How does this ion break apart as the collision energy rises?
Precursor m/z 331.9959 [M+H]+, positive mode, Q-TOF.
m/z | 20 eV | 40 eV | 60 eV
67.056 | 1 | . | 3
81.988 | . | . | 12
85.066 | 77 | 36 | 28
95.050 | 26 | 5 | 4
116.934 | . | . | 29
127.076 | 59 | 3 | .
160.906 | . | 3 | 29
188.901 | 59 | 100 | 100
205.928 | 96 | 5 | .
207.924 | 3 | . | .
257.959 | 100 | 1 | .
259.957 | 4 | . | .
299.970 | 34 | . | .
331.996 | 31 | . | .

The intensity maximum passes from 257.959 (C9H9BrNOS+) at low energy to 188.901 (C5H2BrOS+) at high energy.
Peak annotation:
299.970 C11H11BrNO2S+, 257.959 C9H9BrNOS+, 205.928 C5H5BrNOS+, 188.901 C5H2BrOS+, 160.906 C4H2BrS+, 127.076 C7H11O2+, 95.050 C6H7O+, 85.066 C5H9O+
Assigned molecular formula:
C12H14BrNO3S
Structure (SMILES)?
COC(=O)CC(NC(=O)c1ccc(Br)s1)C1CC1
